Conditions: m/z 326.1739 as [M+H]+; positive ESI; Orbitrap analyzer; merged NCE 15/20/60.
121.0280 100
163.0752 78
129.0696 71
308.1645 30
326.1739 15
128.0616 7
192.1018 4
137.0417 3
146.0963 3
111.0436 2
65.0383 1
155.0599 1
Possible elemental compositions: C12H27N3O5S (-1.6 ppm), C13H28FN3OS2 (+2.6 ppm), C20H23NO3 (-3.6 ppm), C11H25FN5O3P (-3.9 ppm); 16 CHNOPSFCl formulas within 5 ppm
Elemental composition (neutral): C20H23NO3
Annotate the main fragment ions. 308.1645 C20H22NO2+, 163.0752 C10H11O2+, 129.0696 C10H9+, 128.0616 C10H8+, 121.0280 C7H5O2+
Elucidated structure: CC(C)Oc1ccc(C(=O)NCC2(O)Cc3ccccc3C2)cc1
